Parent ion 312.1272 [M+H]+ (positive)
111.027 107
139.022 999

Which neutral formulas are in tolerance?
C14H19FN3O2P (+0.1 ppm), C15H21NO4S (+2.6 ppm), C12H19F2NO6 (+6.0 ppm), C8H13F4N9 (-9.9 ppm); 35 CHNOPSFCl formulas within 10 ppm
What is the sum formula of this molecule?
C15H21NO4S
Parent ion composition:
C15H22NO4S+
DBE:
6
Give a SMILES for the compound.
Cc1cc(C(=O)N(CCC(=O)O)CC2CCCO2)c(C)s1
Which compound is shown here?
3-[1-(2,5-dimethylthiophen-3-yl)-N-[(oxolan-2-yl)methyl]formamido]propanoic acid
MS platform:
Bruker timsTOF Pro 2
Which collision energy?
40 eV
CCS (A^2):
243.8
